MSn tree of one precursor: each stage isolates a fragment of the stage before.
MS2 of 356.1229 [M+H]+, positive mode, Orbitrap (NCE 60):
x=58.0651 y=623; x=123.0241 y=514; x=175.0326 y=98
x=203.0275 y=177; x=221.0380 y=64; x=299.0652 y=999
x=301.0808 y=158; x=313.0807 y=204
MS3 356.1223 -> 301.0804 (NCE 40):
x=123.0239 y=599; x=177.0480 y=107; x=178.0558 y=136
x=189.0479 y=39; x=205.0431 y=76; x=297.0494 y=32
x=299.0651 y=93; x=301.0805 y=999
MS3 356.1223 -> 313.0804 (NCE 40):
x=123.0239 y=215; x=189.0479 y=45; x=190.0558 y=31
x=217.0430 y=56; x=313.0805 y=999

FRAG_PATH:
C19H19FN3OS+ -(C3H5N)-> C16H14FN2OS+
C19H19FN3OS+ -(C2H5N)-> C17H14FN2OS+
Q: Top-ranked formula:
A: C19H18FN3OS
Q: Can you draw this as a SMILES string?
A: CCN1CCc2nc3sc(C(=O)c4ccc(F)cc4)c(N)c3cc2C1
